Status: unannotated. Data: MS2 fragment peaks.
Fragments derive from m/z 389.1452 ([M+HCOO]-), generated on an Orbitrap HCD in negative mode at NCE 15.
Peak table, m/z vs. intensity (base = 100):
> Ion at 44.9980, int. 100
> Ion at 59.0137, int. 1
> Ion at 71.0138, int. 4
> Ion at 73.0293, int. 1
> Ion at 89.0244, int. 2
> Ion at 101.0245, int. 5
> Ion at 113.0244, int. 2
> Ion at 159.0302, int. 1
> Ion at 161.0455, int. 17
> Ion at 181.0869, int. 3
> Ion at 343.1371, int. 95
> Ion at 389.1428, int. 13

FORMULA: C16H24O8
SMILES: c1cc(C(O)C(C)OC2OC(CO)C(O)C(O)C2O)ccc1OC
NAME: (-)-erythro-Anethole glycol 2-glucoside
